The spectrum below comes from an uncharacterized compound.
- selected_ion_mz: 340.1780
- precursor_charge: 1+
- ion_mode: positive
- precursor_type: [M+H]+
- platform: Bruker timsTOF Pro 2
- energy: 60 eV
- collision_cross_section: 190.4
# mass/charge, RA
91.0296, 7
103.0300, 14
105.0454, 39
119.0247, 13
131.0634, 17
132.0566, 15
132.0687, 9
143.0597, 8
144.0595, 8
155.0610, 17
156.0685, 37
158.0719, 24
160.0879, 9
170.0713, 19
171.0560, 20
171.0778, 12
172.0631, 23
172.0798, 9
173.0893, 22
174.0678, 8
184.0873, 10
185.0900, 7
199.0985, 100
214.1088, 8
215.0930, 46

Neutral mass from [M+H]+: 340.1780 - 1.0073 = 339.1707 Da.
Elemental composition C18H21N5O2 (+3.5 ppm, RDBE 11), picked from 32 formulas within 10 ppm.
What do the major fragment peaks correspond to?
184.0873 C11H10N3+, loss of C7H12N2O2
170.0713 C10H8N3+, loss of C8H14N2O2
158.0719 C9H8N3+, loss of C9H14N2O2
156.0685 C10H8N2+, loss of C8H14N3O2
155.0610 C10H7N2+, loss of C8H15N3O2
132.0687 C8H8N2+, loss of C10H14N3O2
132.0566 C7H6N3+, loss of C11H16N2O2
119.0247 C6H3N2O+, loss of C12H19N3O
105.0454 C6H5N2+, loss of C12H17N3O2
Each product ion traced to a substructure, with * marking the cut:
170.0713 *c1ccc(-n2nc(C)cc2C)nc1
The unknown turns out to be 1-({3-[6-(3,5-dimethyl-1H-pyrazol-1-yl)pyridin-3-yl]-1,2,4-oxadiazol-5-yl}methyl)cyclopentan-1-ol; its formula is C18H21N5O2 and its SMILES is Cc1cc(C)n(-c2ccc(-c3noc(CC4(O)CCCC4)n3)cn2)n1.
